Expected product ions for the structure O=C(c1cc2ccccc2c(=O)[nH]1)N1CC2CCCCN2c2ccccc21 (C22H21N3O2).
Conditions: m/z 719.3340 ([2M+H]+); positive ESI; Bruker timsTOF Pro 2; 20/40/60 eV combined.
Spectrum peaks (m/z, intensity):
144.045: 0.07
172.040: 0.17
187.124: 0.05
188.131: 0.14
342.160: 0.04
360.171: 1.00
